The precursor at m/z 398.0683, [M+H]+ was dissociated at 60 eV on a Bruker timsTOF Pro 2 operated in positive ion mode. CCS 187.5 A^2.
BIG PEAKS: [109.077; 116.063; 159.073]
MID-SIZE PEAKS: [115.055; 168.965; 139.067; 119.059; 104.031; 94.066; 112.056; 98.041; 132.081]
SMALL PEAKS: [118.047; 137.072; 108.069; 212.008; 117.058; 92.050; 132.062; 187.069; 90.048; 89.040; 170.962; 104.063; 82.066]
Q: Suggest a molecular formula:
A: C17H18BrF2N3O
Q: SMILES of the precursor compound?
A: C(=O)(Cc1c(C)nn(C(F)F)c1C)NC1CC1c1ccccc1Br
Q: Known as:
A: N-[(1R,2S)-2-(2-bromophenyl)cyclopropyl]-2-[1-(difluoromethyl)-3,5-dimethyl-1H-pyrazol-4-yl]acetamide
